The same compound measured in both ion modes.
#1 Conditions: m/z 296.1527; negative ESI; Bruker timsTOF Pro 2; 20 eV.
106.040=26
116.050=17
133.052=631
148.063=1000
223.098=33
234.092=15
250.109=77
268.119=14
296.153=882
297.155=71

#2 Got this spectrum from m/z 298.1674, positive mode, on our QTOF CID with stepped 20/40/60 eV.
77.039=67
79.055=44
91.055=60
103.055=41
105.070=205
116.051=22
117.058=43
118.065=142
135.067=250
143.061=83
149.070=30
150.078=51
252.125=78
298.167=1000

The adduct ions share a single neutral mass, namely 297.1600 from 296.1527 as [M-H]-, 297.1601 from 298.1674 as [M+H]+.
1. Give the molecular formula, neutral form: C16H19N5O
2. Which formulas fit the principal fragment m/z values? from the [M+H]+ precursor, 252.125 C14H14N5+, 135.067 C6H7N4+, 118.065 C8H8N+, 105.070 C8H9+, 77.039 C6H5+
3. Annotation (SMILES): CCOCc1ccccc1CNc1ccc2nc(C)nn2n1
